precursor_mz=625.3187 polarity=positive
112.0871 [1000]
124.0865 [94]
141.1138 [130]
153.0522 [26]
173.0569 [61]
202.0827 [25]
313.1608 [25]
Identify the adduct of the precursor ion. [2M+H]+
What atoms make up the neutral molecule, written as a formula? C15H19F3N4
Top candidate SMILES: CCc1nnc(CNC(C)c2ccccc2C(F)(F)F)n1C
MS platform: Bruker timsTOF Pro 2
Collision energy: 60 eV
Collision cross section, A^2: 235.7
